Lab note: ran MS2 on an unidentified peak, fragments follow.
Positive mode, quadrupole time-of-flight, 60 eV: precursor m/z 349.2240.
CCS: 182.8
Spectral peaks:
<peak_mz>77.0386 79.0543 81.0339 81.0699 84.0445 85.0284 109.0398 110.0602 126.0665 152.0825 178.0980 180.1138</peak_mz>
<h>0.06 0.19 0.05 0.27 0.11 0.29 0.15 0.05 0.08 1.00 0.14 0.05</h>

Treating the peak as [M+H]+ leaves a neutral of 349.2240 - 1.0073 = 348.2167 Da.
Accurate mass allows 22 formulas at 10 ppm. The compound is C18H28N4O3 (+1.7 ppm, 7 rings plus double bonds).
Product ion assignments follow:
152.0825 C7H10N3O+, loss of C11H19NO2
109.0398 C5H5N2O+, loss of C13H24N2O2
85.0284 C4H5O2+, loss of C14H24N4O
81.0699 C6H9+, loss of C12H20N4O3
79.0543 C6H7+, loss of C12H22N4O3
Assign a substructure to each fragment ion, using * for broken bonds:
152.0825 *N(*)c1nc(C)cc(OCC)n1
109.0398 *Oc1cc(C)nc(*)n1
Annotated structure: 1-[4-(4-ethoxy-6-methylpyrimidin-2-yl)piperazin-1-yl]-3-(oxolan-2-yl)propan-1-one (C18H28N4O3), CCOc1cc(C)nc(N2CCN(C(=O)CCC3CCCO3)CC2)n1
